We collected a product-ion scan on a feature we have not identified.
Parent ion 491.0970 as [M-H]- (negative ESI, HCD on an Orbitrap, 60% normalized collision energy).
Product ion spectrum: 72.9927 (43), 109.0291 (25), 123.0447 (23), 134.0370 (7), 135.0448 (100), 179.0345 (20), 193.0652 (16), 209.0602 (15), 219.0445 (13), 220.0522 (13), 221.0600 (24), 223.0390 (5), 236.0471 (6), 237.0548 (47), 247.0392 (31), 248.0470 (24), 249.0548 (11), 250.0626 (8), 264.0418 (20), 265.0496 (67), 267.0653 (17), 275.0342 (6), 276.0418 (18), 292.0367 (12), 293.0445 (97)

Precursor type [M-H]-; M(neutral) = 491.0970 + 1.0073 = 492.1043 Da.
Candidates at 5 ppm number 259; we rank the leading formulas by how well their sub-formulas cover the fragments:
C27H21FO6S 0.0 ppm, 100%
C15H13F5N10O4 +0.3 ppm, 100%
C26H20O10 -2.8 ppm, 100%
Equal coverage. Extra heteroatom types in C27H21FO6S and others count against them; C26H20O10 stands (-2.8 ppm, RDBE 17).
The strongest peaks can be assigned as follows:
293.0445 C17H9O5-, loss of C9H10O5
265.0496 C16H9O4-, loss of C10H10O6
248.0470 C16H8O3-, loss of C10H11O7
247.0392 C16H7O3-, loss of C10H12O7
237.0548 C15H9O3-, loss of C11H10O7
221.0600 C15H9O2-, loss of C11H10O8
135.0448 C8H7O2-, loss of C18H12O8
109.0291 C6H5O2-, loss of C20H14O8
72.9927 C2HO3-, loss of C24H18O7
Give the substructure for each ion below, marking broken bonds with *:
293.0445 *C(=O)C=Cc1ccc(O)c2oc(-c3ccc(O)c(O)c3)cc12
265.0496 *C=Cc1ccc(O)c2oc(-c3ccc(O)c(O)c3)cc12
135.0448 *C(*)Cc1ccc(O)c(O)c1
72.9927 *OC(*)C(=O)O
We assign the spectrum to Salvianolic acid C, formula C26H20O10, SMILES O=C(C=Cc1ccc(O)c2oc(-c3ccc(O)c(O)c3)cc12)OC(Cc1ccc(O)c(O)c1)C(=O)O.
What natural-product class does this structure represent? Shikimates and Phenylpropanoids; Lignans
